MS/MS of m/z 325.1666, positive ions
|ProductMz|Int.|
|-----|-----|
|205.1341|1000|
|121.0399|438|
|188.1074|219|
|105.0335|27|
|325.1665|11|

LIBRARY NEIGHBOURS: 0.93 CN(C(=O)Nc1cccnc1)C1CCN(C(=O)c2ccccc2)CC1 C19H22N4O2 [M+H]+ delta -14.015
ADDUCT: [M+H]+
CANDIDATE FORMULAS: C13H23F3N4S (-0.7 ppm), C18H20N4O2 (+2.2 ppm), C10H25ClN8S (-5.6 ppm), C13H20F4N4O (+6.2 ppm); 34 CHNOPSFCl formulas within 10 ppm
FORMULA: C18H20N4O2
FRAGMENTS: 205.1341 C12H17N2O+; 188.1074 C12H14NO+; 121.0399 C6H5N2O+
DIAGNOSTIC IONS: 105.0335 = benzoyl
NAME: 3-(1-benzoylpiperidin-3-yl)-1-(pyridin-4-yl)urea
SMILES: O=C(Nc1ccncc1)NC1CCCN(C(=O)c2ccccc2)C1
INSTRUMENT: Bruker timsTOF Pro 2
COLLISION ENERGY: 20 eV
CCS: 180.9
